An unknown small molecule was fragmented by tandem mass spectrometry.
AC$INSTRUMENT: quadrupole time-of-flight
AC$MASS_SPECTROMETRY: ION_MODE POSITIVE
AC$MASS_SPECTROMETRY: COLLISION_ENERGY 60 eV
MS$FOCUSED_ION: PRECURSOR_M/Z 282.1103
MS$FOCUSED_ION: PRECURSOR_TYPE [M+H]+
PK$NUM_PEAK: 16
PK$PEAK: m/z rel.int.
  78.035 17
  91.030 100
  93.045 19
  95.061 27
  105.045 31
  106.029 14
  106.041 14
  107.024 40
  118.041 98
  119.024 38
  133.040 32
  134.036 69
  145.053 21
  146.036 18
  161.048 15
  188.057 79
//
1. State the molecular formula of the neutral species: C13H11N7O
2. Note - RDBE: 12
3. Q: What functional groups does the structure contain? amide, pyridine, pyrimidine
4. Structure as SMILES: Cc1nccc(C(=O)Nc2ccc(-n3cncn3)cn2)n1
